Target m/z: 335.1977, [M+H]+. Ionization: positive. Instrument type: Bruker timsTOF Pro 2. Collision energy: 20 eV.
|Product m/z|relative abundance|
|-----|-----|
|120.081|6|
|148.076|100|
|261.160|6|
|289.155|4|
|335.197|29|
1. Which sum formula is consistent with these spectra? C18H26N2O4
2. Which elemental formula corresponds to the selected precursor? C18H27N2O4+
3. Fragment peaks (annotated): 289.155 C16H21N2O3+, 261.160 C15H21N2O2+, 148.076 C9H10NO+, 120.081 C8H10N+
4. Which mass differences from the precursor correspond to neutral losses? C2H6O (ethanol) to 289.155
5. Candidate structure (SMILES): CCOC(=O)CN(CC1CCCO1)C(=O)c1cccc(N(C)C)c1
6. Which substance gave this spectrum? ethyl 2-{1-[3-(dimethylamino)phenyl]-N-[(oxolan-2-yl)methyl]formamido}acetate
